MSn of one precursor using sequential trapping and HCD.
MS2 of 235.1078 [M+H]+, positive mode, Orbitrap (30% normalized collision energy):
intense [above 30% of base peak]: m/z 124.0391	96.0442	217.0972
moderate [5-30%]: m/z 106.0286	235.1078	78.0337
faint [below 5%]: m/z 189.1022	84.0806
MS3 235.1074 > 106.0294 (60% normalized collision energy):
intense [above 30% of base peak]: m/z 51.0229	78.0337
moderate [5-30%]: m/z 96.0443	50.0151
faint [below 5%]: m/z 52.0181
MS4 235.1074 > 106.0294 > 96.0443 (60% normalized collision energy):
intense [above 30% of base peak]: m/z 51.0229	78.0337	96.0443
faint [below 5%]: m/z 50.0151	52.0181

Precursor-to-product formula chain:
C12H15N2O3+ -(C6H11NO2)-> C6H4NO+
Top-ranked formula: C12H14N2O3
Structure, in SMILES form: C1CCN(C(=O)c2ccccn2)CC1C(=O)O
